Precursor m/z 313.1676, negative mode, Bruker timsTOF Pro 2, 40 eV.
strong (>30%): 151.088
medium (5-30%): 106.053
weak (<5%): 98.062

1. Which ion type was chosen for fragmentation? [M-H]-
2. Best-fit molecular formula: C17H22N4O2
3. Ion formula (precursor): C17H21N4O2-
4. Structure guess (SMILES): Cc1cc(C)c(CNC(=O)C2CCCOC2c2cn[nH]c2)cn1
